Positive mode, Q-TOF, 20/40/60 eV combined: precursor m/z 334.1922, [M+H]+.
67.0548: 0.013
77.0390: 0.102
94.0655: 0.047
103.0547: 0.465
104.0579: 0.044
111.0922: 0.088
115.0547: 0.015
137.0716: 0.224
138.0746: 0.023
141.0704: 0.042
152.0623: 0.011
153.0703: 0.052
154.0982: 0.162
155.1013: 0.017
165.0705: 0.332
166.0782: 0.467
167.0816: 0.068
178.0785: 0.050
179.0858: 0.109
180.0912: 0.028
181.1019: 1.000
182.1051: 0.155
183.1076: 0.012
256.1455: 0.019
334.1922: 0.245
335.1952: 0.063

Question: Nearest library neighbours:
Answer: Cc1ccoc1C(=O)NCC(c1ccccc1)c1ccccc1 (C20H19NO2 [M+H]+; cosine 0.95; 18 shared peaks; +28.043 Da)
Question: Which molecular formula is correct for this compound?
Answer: C21H23N3O
Question: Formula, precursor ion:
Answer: C21H24N3O+
Question: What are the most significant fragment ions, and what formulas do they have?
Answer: 181.1019 C14H13+; 179.0858 C14H11+; 178.0785 C14H10+; 154.0982 C7H12N3O+; 137.0716 C7H9N2O+; 111.0922 C6H11N2+; 103.0547 C8H7+; 77.0390 C6H5+
Question: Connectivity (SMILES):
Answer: N#CC1CCN(C(=O)NC(Cc2ccccc2)c2ccccc2)CC1
